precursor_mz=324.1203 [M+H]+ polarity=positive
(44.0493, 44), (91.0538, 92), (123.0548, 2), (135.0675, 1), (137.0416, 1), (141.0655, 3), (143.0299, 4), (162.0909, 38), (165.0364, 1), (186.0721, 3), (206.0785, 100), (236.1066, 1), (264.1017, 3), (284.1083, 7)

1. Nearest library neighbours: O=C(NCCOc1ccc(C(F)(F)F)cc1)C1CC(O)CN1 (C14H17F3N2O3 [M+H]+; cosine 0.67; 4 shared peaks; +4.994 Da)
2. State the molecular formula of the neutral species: C17H16F3NO2
3. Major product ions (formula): 206.0785 C9H11F3NO+; 91.0538 C7H7+; 44.0493 C2H6N+
4. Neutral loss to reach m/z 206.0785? C8H6O
5. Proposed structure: c1(OCCNC(=O)Cc2ccccc2)cccc(C(F)(F)F)c1
6. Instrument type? Orbitrap ID-X
7. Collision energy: 30% (normalized)
